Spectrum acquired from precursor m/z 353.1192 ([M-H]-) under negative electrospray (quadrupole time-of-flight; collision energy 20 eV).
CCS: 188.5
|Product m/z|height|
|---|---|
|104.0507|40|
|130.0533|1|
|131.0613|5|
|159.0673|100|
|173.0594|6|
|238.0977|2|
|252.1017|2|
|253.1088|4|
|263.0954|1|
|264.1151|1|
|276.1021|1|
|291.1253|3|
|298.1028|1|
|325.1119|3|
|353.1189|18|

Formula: C17H18N6OS
Smiles: Cc1cnc(C(NC(=O)Cc2ccc(-n3cnnn3)cc2)C2CC2)s1
